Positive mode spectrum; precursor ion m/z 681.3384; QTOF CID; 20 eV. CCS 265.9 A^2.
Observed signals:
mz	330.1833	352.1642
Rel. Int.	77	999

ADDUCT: [2M+Na]+
FORMULA: C18H23N3O3
